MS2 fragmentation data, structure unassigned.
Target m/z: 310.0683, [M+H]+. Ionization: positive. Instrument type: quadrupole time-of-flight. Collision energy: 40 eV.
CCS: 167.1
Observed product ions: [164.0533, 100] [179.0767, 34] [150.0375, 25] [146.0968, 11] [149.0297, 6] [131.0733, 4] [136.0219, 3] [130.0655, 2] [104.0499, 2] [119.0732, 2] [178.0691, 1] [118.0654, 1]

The [M+H]+ assignment implies a neutral mass of 310.0683 - 1.0073 = 309.0610 Da.
66 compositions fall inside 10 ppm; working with C13H15N3O2S2 (+1.5 ppm; RDBE 8).
Annotated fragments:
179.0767 C10H13NS+, loss of C3H3N2O2S
164.0533 C9H10NS+, loss of C4H6N2O2S
150.0375 C8H8NS+, loss of C5H8N2O2S
149.0297 C8H7NS+, loss of C5H9N2O2S
146.0968 C10H12N+, loss of C3H4N2O2S2
Proposed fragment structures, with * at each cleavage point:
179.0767 *N1c2ccccc2SC(C)C1C
The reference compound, CC1Sc2ccccc2N(S(=O)(=O)c2c[nH]cn2)C1C, has the formula C13H15N3O2S2.
